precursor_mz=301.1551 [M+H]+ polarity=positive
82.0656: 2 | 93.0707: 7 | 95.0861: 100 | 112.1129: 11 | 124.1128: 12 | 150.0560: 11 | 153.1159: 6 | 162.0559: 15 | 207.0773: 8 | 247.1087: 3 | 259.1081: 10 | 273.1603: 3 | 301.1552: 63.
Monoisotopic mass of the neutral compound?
300.1474
Candidate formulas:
C17H20N2O3 (+1.4 ppm), C12H23F3N2OS (-1.7 ppm), C14H27ClF2S (-3.9 ppm), C10H17FN8O2 (+6.6 ppm), C17H23ClF2 (+7.3 ppm); 33 CHNOPSFCl formulas within 10 ppm
Give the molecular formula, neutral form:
C17H20N2O3
MS2 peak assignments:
162.0559 C9H8NO2+; 124.1128 C8H14N+; 95.0861 C7H11+
RDBE:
9
Which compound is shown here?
2-(4-cyano-3-methoxyphenoxy)-N-(dicyclopropylmethyl)acetamide
Connectivity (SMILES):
COc1cc(OCC(=O)NC(C2CC2)C2CC2)ccc1C#N
MS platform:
Bruker timsTOF Pro 2
Collision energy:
20 eV
Collision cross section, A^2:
180.2
